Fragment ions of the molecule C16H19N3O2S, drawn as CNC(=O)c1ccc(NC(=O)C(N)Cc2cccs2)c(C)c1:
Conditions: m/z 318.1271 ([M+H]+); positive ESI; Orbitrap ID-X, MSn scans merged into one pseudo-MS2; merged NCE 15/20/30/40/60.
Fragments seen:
#mz	INTENSITY
165.1023	1.00
134.0599	0.62
126.0371	0.48
108.0806	0.41
58.0287	0.36
220.1083	0.25
79.0541	0.23
99.0261	0.22
146.0599	0.22
106.0650	0.21
93.0571	0.19
137.0054	0.19
97.0104	0.15
95.0490	0.14
318.1275	0.13
301.1009	0.11
91.0541	0.09
109.0105	0.09
203.0815	0.07
65.0385	0.07
